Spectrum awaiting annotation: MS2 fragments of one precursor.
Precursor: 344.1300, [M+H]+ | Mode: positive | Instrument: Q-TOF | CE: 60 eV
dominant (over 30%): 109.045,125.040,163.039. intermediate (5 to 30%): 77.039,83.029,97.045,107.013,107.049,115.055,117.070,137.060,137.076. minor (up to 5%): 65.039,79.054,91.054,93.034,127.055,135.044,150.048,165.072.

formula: C19H18FNO4
groups: amide; benzene ring; aryl fluoride
smiles: O=C(NC1CCCOc2ccc(F)cc21)c1cccc2c1OCCO2
